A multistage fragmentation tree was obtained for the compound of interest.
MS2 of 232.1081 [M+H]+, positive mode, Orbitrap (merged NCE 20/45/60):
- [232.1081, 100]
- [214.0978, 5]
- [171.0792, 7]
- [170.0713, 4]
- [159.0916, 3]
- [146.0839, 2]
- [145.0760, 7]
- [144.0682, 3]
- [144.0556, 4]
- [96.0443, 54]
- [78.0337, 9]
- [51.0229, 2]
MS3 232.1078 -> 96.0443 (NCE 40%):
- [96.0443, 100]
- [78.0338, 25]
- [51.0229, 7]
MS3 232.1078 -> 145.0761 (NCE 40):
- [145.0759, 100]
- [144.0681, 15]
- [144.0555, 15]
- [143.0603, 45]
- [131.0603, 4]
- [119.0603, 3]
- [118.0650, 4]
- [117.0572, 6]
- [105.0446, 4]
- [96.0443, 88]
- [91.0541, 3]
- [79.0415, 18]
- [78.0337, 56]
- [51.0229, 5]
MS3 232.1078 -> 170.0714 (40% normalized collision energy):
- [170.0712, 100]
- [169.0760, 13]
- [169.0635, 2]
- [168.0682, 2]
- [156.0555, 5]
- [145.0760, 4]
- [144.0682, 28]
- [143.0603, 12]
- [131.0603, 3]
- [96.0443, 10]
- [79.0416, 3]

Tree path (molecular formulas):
C12H14N3O2+ -(C2H6O2)-> C10H8N3+
What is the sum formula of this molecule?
C12H13N3O2
Q: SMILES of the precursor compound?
CC(C)c1cc(C(=O)O)nn1-c1ccccn1
